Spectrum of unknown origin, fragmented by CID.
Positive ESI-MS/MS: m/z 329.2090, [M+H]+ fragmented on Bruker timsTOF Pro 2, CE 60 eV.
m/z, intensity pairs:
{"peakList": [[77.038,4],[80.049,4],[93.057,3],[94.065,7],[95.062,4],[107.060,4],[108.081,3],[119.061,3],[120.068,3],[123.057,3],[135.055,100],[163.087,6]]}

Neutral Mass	328.2012
Precursor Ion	C17H25N6O+
Fragments	163.087 C9H11N2O+; 135.055 C7H7N2O+; 107.060 C6H7N2+
Formula	C17H24N6O
Rdbe	9
Groups	amide, pyrazole
Smiles	Cn1cc(C(=O)NCc2nnc3n2CCCCC3)c(C2CCC2)n1
Name	3-cyclobutyl-1-methyl-N-({5H,6H,7H,8H,9H-[1,2,4]triazolo[4,3-a]azepin-3-yl}methyl)-1H-pyrazole-4-carboxamide
